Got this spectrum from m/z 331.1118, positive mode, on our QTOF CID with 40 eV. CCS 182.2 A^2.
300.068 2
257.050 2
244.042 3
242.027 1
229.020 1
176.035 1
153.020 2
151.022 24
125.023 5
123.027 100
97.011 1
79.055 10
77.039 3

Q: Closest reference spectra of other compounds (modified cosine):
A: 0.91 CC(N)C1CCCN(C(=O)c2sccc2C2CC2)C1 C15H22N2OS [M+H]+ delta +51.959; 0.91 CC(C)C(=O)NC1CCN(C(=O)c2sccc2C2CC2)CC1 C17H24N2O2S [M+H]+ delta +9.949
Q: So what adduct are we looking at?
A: [M+H]+
Q: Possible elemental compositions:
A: C14H19FN2O4S (-1.3 ppm), C15H12F2N6O (+1.4 ppm), C17H18N2O3S (+2.2 ppm), C16H23ClO3S (-3.4 ppm), C15H17F3N2OS (+9.6 ppm); 74 CHNOPSFCl formulas within 10 ppm
Q: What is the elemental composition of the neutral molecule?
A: C17H18N2O3S
Q: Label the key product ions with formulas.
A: 244.042 C13H10NO2S+; 151.022 C8H7OS+; 123.027 C7H7S+; 79.055 C6H7+; 77.039 C6H5+
Q: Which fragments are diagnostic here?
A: 77.039 = phenyl
Q: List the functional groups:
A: amide, methoxy, benzene ring, thiophene
Q: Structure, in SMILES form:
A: CNC(=O)c1ccc(OC)c(NC(=O)c2sccc2C2CC2)c1
